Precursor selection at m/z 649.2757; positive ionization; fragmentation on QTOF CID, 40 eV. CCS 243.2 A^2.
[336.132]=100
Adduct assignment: [2M+Na]+
Proposed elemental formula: C17H19N3O3
Give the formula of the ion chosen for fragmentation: C34H38N6NaO6+
